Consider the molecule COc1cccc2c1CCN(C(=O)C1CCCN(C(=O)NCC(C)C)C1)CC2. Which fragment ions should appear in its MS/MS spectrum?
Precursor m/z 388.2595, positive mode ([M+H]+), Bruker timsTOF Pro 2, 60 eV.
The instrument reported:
84.0818/38 = C5H10N+
91.0549/25 = C7H7+
105.0707/11 = C8H9+
121.0655/11 = C8H9O+
129.0704/11 = C10H9+
146.0732/31
149.0969/21 = C10H13O+
161.0969/100 = C11H13O+
162.0935/34 = C10H12NO+
178.1234/25 = C11H16NO+
190.1236/20 = C12H16NO+
204.1028/35 = C12H14NO2+
CCS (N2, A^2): 194.6
